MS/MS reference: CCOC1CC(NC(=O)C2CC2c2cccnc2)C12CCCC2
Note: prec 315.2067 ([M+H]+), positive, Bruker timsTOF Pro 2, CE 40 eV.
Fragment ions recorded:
TALL, > 30 %	118.066; 146.061
MEDIUM, 5–30 %	79.054; 81.070; 91.054; 107.086; 117.058; 124.113; 189.103; 243.149
SHORT, ≤ 5 %	77.039; 98.097; 128.050; 163.087
